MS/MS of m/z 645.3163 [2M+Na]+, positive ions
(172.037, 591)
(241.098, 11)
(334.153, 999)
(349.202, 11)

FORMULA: C18H21N3O2
SMILES: N1(CC)CCN(C(=O)c2c(C)cc(C)[nH]c2=O)c2ccccc21
INSTRUMENT: Bruker timsTOF Pro 2
COLLISION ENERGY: 20/40/60 eV combined
CCS: 255.6
